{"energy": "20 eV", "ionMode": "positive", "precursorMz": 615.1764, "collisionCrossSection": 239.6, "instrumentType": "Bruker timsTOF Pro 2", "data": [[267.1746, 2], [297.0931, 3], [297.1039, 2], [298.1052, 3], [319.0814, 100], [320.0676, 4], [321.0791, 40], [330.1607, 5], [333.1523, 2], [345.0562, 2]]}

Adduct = [2M+Na]+
Formula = C14H17ClN2O3
Fragments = 319.0814 C14H17ClN2NaO3+
